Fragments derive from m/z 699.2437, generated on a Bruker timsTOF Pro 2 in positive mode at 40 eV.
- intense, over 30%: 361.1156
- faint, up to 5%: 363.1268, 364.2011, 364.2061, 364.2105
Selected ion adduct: [2M+Na]+
Identify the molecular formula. C19H18N2O4
Unsaturation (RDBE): 12
